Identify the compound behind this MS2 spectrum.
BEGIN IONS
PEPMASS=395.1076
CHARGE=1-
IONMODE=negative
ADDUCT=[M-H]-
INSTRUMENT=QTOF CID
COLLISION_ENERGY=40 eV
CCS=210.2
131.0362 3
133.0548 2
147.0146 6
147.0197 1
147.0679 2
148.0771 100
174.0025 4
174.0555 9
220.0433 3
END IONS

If [M-H]- is correct, the neutral compound is 395.1076 + 1.0073 = 396.1149 Da.
182 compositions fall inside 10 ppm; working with C21H20N2O4S (+1.3 ppm; RDBE 13).
Identify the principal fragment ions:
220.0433 C11H10NO2S-, loss of C10H9NO2
174.0555 C10H8NO2-, loss of C11H11NO2S
174.0025 C9H4NOS-, loss of C12H15NO3
148.0771 C9H10NO-, loss of C12H9NO3S
147.0146 C8H5NS-, loss of C13H14NO4
Substructure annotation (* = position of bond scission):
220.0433 *Nc1ccc2sc(C(=O)OCC)cc2c1
174.0555 *C(=O)Cc1ccc(NC(C)=O)cc1
148.0771 *Cc1ccc(NC(C)=O)cc1
147.0146 *Nc1ccc2sc(*)cc2c1
Our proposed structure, c12ccc(NC(=O)Cc3ccc(NC(C)=O)cc3)cc1cc(C(=O)OCC)s2, matches the formula C21H20N2O4S.
